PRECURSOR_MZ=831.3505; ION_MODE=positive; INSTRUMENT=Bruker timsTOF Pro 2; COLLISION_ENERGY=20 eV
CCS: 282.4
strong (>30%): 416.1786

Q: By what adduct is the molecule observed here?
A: [2M+H]+
Q: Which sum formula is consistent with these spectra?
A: C22H23F2N3O3
Q: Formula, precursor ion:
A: C44H47F4N6O6+
